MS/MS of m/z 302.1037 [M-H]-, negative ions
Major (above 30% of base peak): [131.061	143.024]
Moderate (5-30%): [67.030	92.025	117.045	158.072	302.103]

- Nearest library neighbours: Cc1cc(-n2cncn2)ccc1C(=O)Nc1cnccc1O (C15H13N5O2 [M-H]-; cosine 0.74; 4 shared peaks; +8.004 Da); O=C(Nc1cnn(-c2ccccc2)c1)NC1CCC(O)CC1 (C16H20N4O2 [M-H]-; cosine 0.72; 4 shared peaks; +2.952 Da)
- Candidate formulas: C16H17NO5 (+1.0 ppm), C17H13N5O (-3.4 ppm), C9H15ClFN9 (-4.4 ppm), C10H18N5O4P (+4.4 ppm), C9H20ClF2N5S (+4.5 ppm); 18 CHNOPSFCl formulas within 5 ppm
- Formula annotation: C17H13N5O
- Fragment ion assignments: 158.072 C9H8N3-, 143.024 C8H3N2O-, 117.045 C7H5N2-
- Structure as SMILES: c1(NC(=O)c2cc(C3CC3)n3nccc3n2)cccc(C#N)c1
- Identify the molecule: N-(3-CYANOPHENYL)-7-CYCLOPROPYLPYRAZOLO[1,5-A]PYRIMIDINE-5-CARBOXAMIDE
- MS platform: Orbitrap ID-X
- CE: 45% (normalized)
